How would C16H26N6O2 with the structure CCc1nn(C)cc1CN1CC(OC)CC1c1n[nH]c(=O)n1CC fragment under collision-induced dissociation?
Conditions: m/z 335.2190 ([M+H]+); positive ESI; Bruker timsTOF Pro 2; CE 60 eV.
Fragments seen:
{80.050(0.034)|82.065(0.060)|95.061(0.140)|96.081(0.024)|97.077(0.031)|108.069(0.045)|123.092(1.000)}
